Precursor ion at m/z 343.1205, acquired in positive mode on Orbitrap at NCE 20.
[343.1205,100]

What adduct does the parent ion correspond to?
[M+H]+
Formula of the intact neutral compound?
C19H19ClN2O2
PRECURSOR_FORMULA:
C19H20ClN2O2+
